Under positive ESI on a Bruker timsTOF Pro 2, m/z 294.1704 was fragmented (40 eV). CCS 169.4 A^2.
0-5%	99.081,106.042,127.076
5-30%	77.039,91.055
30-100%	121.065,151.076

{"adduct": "[M+H]+", "formula": "C16H23NO4", "smiles": "COc1ccc(CNC(=O)C2CCCOC2C)c(OC)c1"}
